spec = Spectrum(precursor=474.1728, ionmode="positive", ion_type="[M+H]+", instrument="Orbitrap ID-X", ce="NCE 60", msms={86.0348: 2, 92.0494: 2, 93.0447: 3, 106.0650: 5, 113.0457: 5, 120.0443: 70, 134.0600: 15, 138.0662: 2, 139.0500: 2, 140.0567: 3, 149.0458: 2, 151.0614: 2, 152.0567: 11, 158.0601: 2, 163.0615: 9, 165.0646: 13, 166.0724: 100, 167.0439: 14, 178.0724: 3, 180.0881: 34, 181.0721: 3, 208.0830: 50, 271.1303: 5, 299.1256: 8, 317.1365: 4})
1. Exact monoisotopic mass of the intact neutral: 473.1659
2. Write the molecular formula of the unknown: C20H23N7O7
3. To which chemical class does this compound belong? Pteridines and derivatives / Pterins and derivatives
4. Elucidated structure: Nc1nc(=O)c2c([nH]1)NCC(CNc1ccc(C(=O)NC(CCC(=O)O)C(=O)O)cc1)N2C=O
5. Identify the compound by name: Calcium levofolinate
